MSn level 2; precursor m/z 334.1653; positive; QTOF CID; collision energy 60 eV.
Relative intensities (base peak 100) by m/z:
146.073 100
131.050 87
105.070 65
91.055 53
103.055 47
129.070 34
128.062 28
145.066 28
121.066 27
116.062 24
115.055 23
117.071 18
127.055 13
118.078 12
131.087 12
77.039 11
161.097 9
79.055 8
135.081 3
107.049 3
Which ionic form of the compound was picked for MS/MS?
[M+H]+
Determine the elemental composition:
C18H23NO5
Please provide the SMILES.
COc1cc(C2(C(=O)N3CCOC(CC(=O)O)C3)CC2)ccc1C
